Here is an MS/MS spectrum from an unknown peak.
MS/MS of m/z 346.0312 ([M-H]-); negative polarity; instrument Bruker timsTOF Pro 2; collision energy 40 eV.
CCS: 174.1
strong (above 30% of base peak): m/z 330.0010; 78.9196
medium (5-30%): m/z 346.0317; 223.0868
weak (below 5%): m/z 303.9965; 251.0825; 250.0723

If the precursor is [M-H]-, then M = 346.0312 + 1.0073 = 347.0385 Da.
The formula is C14H14BrN5O (+0.9 ppm, RDBE 10).
Product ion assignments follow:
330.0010 C13H9BrN5O-, loss of CH4
251.0825 C13H9N5O-, loss of CH4Br
78.9196 Br-, loss of C14H13N5O; bromide
With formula C14H14BrN5O, the structure that explains the spectrum is COc1cc(Nc2nc(C)nc3c2cnn3C)ccc1Br.
